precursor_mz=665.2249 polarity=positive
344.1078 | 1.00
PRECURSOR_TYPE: [2M+Na]+
So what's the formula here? C17H17F2NO3
Which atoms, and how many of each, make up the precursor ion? C34H34F4N2NaO6+
Which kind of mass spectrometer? Bruker timsTOF Pro 2
Which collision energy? 40 eV
Collision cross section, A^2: 246.1
